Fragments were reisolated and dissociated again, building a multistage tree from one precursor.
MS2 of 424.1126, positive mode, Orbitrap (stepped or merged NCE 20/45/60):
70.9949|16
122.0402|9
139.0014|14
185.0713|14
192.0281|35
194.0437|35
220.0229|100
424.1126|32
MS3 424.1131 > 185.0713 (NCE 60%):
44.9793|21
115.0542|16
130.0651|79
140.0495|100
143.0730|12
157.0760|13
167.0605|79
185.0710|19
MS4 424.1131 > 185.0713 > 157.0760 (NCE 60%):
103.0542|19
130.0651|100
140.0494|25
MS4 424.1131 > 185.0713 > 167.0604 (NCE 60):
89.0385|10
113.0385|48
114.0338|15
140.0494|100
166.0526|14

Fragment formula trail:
C22H19FN3O3S+ -(C11H10FNO2S)-> C11H9N2O+ -(CO)-> C10H9N2+
C22H19FN3O3S+ -(C11H10FNO2S)-> C11H9N2O+ -(H2O)-> C11H7N2+
Note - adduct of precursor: [M+H]+
What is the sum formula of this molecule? C22H18FN3O3S
Translate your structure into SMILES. Cc1nc(-c2ccccc2F)sc1C(=O)NC(Cc1c[nH]c2ccccc12)C(=O)O
